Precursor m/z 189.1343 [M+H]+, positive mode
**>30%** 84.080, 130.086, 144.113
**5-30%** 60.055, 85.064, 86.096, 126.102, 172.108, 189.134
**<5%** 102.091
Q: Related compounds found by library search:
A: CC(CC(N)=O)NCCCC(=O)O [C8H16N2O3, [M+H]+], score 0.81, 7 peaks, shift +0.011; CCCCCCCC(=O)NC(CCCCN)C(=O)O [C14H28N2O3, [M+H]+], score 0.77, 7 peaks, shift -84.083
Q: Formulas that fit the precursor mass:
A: C7H16N4O2 (-1.6 ppm)
Q: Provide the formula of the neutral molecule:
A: C7H16N4O2
Q: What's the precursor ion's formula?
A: C7H17N4O2+
Q: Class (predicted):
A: Carboxylic acids and derivatives / Amino acids, peptides, and analogues
Q: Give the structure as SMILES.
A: NC(N)=NCCCCC(N)C(=O)O
Q: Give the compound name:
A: L-Homoarginine
Q: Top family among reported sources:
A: Fabaceae
Q: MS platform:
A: Orbitrap ID-X
Q: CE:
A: NCE 30
